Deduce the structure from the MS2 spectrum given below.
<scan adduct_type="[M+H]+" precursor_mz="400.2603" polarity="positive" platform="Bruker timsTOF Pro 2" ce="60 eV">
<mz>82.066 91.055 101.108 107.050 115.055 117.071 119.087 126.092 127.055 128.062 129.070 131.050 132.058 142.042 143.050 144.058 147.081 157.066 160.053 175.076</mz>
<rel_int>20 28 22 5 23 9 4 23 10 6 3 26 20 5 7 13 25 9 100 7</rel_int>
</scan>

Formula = C23H33N3O3
Smiles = COc1ccccc1C1CC1C(=O)N1CCC(CC(=O)N2CCN(C)CC2)CC1
